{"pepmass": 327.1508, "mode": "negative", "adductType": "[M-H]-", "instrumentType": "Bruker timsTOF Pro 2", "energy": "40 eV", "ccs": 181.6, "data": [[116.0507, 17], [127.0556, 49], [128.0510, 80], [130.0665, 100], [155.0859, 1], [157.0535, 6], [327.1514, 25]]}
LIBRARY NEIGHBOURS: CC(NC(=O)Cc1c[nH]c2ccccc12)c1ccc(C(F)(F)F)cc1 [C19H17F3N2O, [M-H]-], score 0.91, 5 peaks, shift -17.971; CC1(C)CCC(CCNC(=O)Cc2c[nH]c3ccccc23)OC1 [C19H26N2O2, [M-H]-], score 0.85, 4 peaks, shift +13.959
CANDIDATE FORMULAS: C22H20N2O (+1.6 ppm), C12H18F2N8O (+2.8 ppm), C12H26FN2O5P (+5.3 ppm); 41 CHNOPSFCl formulas within 10 ppm
FORMULA: C22H20N2O
PRECURSOR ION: C22H19N2O-
FRAGMENTS: 157.0535 C10H7NO-; 130.0665 C9H8N-; 128.0510 C9H6N-; 127.0556 C10H7-; 116.0507 C8H6N-
SMILES: CC(NC(=O)Cc1c[nH]c2ccccc12)c1ccc2ccccc2c1
